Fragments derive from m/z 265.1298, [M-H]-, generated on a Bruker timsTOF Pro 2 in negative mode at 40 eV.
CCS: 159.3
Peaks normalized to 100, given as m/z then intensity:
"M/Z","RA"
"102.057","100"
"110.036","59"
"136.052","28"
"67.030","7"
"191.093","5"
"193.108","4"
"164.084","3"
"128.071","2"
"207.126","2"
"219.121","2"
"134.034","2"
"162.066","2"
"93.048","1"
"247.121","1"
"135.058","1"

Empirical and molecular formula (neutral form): C12H18N4O3
Which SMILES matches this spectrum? CCN(CC(=O)O)C1CC(NC(=O)c2ccn[nH]2)C1
